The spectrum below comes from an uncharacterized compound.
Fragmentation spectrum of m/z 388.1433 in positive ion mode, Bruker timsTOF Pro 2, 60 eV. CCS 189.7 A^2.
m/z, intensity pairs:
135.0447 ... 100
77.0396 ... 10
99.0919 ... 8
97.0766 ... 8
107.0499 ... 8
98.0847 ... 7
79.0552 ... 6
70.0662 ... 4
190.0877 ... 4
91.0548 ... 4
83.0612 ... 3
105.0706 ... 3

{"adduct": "[M+H]+", "formula": "C20H22ClN3O3", "name": "3-[(4-{[(2-chlorophenyl)carbamoyl]methyl}piperazin-1-yl)methyl]benzoic acid", "smiles": "O=C(CN1CCN(Cc2cccc(C(=O)O)c2)CC1)Nc1ccccc1Cl"}
